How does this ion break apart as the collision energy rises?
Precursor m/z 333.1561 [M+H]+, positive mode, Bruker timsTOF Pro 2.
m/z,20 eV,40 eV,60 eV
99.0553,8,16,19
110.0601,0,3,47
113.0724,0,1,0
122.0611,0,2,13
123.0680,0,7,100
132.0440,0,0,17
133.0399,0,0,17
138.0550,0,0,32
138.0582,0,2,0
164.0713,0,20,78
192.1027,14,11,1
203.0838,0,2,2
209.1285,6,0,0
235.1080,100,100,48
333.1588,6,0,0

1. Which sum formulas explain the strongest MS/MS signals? 235.1080 C12H15N2O3+, 192.1027 C11H14NO2+, 164.0713 C9H10NO2+, 138.0550 C7H8NO2+, 132.0440 C8H6NO+, 122.0611 C7H8NO+, 110.0601 C6H8NO+, 99.0553 C4H7N2O+
2. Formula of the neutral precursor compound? C16H20N4O4
3. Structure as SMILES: COc1cc(C2OCCCC2NC(=O)Nc2cc(C)on2)ccn1
4. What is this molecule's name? 1-[(2R,3S)-2-(2-methoxypyridin-4-yl)oxan-3-yl]-3-(5-methyl-1,2-oxazol-3-yl)urea
